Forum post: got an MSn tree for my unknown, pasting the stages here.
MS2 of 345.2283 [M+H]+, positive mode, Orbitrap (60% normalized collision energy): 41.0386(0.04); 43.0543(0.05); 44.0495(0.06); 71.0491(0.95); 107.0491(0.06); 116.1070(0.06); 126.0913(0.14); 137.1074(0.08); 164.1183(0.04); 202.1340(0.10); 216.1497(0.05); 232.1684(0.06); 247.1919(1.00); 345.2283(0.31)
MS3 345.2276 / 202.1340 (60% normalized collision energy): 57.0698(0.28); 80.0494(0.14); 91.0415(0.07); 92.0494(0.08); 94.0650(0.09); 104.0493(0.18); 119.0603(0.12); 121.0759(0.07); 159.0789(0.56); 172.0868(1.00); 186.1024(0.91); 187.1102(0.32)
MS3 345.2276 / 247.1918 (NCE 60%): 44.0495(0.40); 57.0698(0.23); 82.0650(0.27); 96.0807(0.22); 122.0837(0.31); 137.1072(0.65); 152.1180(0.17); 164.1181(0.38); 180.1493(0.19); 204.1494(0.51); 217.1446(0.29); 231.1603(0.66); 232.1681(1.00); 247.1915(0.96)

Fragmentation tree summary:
C19H29N4O2+, minus C7H13NO2 gives C12H16N3+
C19H29N4O2+, minus C5H6O2 gives C14H23N4+
{"formula": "C19H28N4O2", "smiles": "CC(C)(C)c1ccc(N2CC3CN(C(=O)C4CCCO4)CC3C2)nn1"}
